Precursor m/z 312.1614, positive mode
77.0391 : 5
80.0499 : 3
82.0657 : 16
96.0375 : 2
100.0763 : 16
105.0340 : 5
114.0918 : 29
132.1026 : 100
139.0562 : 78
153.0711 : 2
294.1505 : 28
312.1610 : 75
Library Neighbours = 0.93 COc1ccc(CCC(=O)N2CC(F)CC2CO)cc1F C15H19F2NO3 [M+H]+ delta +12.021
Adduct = [M+H]+
Formula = C16H22FNO4
Smiles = OCC1CC(OC)CN1C(=O)CCc1ccc(OC)c(F)c1
Name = 3-(3-fluoro-4-methoxyphenyl)-1-[(2S,4S)-2-(hydroxymethyl)-4-methoxypyrrolidin-1-yl]propan-1-one
Instrument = Bruker timsTOF Pro 2
Collision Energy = stepped 20/40/60 eV
Ccs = 164.7
